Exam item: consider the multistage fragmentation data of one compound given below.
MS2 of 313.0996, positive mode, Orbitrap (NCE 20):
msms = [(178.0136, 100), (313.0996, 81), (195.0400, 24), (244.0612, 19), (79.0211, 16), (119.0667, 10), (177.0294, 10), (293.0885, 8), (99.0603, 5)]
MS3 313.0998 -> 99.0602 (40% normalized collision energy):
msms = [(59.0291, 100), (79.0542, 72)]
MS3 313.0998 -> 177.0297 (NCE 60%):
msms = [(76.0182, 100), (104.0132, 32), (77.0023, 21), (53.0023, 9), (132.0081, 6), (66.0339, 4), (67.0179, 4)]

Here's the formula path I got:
C14H15F2N2O4+ -(C8H7FN2O4)-> C6H8F+
C14H15F2N2O4+ -(C6H10F2O)-> C8H5N2O3+
adduct	[M+H]+
formula	C14H14F2N2O4
smiles	C=CCC(C)(NC(=O)c1cc2occ(C(=O)O)c2[nH]1)C(F)F
